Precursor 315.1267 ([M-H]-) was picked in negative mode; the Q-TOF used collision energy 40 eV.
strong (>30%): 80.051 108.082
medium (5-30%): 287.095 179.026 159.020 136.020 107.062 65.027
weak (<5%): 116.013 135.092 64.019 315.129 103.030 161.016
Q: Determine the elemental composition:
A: C16H17FN4O2
Q: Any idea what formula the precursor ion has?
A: C16H16FN4O2-
Q: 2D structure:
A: Cn1ncc(C2CCC2)c1C(=O)Nc1ccc(F)c(C(N)=O)c1
